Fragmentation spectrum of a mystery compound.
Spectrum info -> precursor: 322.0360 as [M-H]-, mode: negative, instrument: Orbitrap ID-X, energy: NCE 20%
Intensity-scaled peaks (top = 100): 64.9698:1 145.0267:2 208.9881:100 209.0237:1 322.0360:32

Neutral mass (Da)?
323.0439
Composition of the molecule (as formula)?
C12H12F3NO4S
What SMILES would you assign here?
O=C(O)C1CCCN1S(=O)(=O)c1cccc(C(F)(F)F)c1
